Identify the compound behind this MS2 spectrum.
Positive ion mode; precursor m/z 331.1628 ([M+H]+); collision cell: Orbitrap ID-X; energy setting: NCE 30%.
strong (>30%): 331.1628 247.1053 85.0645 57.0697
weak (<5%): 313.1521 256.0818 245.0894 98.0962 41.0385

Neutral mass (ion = [M+H]+): 331.1628 - 1.0073 = 330.1555 Da.
5 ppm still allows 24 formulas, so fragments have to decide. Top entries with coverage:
C16H21F3N2O2 0.0 ppm, 100%
C14H18N8O2 +0.8 ppm, 100%
C10H23FN4O7 +1.4 ppm, 100%
C18H25ClF2O -2.0 ppm, 100%
C13H22N4O6 +4.8 ppm, 100%
C14H18N8O2 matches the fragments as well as C16H21F3N2O2; still, the formula is C16H21F3N2O2 (0.0 ppm, RDBE 6).
Explaining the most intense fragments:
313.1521 C16H20F3N2O+, loss of water (H2O)
256.0818 C12H11F3N2O+, loss of C4H11O
247.1053 C11H14F3N2O+, loss of C5H8O
85.0645 C5H9O+, loss of C11H13F3N2O
57.0697 C4H9+, loss of C12H13F3N2O2; butyl cation
Thus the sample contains 3-methyl-N-[2-morpholin-4-yl-5-(trifluoromethyl)phenyl]butanamide (C16H21F3N2O2), drawn as CC(C)CC(=O)Nc1cc(C(F)(F)F)ccc1N1CCOCC1.
